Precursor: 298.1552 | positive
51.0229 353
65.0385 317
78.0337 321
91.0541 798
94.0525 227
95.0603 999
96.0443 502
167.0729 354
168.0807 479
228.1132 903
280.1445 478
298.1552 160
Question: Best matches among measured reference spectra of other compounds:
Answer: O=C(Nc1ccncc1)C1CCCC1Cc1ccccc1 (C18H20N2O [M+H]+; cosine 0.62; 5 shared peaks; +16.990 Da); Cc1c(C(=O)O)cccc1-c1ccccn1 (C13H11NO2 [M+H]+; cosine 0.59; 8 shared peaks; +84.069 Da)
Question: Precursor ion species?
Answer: [M+H]+
Question: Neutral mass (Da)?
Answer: 297.1477
Question: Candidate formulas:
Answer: C9H21ClFN7O (-0.3 ppm), C17H19N3O2 (+0.7 ppm), C11H25Cl2N5 (-2.6 ppm), C9H23N5O4S (+2.9 ppm), C15H24NO3P (-4.9 ppm); 11 CHNOPSFCl formulas within 5 ppm
Question: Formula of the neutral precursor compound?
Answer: C17H19N3O2
Question: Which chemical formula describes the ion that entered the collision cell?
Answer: C17H20N3O2+
Question: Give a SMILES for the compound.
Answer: CC(C)C(=O)Nc1cc(C(=O)NCc2ccccc2)ccn1
Question: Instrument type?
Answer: Orbitrap ID-X, MSn scans merged into one pseudo-MS2
Question: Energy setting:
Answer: merged NCE 20/30/40/60
